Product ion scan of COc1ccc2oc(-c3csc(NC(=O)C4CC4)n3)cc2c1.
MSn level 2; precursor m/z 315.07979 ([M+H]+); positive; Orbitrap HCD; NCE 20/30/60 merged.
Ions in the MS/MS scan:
strong (>30%): 247.05339 315.07991
medium (5-30%): 69.03328 160.07574 177.03706 219.05901 232.03042
weak (<5%): 133.06480 204.03534 205.03201
